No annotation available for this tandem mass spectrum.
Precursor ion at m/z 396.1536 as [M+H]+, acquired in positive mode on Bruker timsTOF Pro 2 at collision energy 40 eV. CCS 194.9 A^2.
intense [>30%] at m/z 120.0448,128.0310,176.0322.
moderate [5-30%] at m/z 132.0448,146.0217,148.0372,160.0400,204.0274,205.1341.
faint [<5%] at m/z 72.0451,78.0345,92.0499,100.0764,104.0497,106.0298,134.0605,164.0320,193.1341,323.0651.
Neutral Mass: 395.1457
Precursor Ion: C19H21F3N3O3+
Fragments: 176.0322 C7H5F3NO+, 128.0310 C6H4F2N+, 120.0448 C7H6NO+
Formula: C19H20F3N3O3
Rdbe: 10
Groups: amide, benzene ring, pyridine, trifluoromethyl
Smiles: CCN(CC)C(=O)c1ccc(NC(=O)COc2cccc(C(F)(F)F)n2)cc1
